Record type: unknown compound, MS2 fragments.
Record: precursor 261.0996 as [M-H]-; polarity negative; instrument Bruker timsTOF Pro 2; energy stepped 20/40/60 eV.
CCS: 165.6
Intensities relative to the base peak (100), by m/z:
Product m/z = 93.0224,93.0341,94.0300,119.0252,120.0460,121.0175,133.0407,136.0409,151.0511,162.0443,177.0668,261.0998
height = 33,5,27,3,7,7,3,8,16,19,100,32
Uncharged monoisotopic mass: 262.1066. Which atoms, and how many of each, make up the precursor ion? C12H13N4O3-. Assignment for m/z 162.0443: C8H6N2O2-. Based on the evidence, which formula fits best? C12H14N4O3. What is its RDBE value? 8. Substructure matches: amide, pyridine. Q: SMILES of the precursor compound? Cc1noc(C(C)N(C)C(=O)c2ccc(O)cn2)n1.
